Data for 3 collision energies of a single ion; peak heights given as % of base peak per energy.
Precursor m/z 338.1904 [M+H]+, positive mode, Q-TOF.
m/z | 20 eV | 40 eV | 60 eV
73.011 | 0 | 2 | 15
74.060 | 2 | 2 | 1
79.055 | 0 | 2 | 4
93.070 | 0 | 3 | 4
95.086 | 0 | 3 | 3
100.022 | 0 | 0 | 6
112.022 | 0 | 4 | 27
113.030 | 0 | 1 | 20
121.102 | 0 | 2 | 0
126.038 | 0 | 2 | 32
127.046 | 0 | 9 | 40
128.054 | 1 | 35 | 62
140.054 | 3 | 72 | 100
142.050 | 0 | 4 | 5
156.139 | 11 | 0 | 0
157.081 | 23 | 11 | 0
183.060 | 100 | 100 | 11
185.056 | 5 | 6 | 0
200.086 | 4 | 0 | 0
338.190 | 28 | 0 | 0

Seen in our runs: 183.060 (C8H11N2OS+) tops the low-energy scan, 140.054 (C7H10NS+) tops the high-energy scan.
Base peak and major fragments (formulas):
183.060 C8H11N2OS+, 157.081 C7H13N2S+, 156.139 C9H18NO+, 140.054 C7H10NS+, 128.054 C6H10NS+, 127.046 C6H9NS+, 126.038 C6H8NS+, 113.030 C5H7NS+
MolecularFormula:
C17H27N3O2S
Proposed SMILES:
Cc1csc(C(C)CNC(=O)NC2CCOC3(CCCC3)C2)n1
